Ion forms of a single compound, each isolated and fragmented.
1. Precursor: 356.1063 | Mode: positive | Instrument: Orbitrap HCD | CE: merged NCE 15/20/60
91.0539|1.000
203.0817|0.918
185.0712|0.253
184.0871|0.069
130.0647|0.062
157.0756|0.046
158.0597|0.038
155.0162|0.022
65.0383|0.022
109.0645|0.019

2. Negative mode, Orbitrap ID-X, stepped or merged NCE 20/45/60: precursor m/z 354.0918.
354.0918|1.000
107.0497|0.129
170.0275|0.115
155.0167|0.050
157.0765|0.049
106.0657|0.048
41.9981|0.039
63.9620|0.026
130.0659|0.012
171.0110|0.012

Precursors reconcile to 355.0990 from 356.1063 as [M+H]+; 355.0991 from 354.0918 as [M-H]-.
{"formula": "C18H17N3O3S", "fragments": "from the [M+H]+ precursor, 185.0712 C11H9N2O+; 184.0871 C11H10N3+; 157.0756 C10H9N2+; 91.0539 C7H7+", "smiles": "c1cccc(Cn2ccc(C(=O)NS(=O)(=O)c3ccc(C)cc3)n2)c1"}
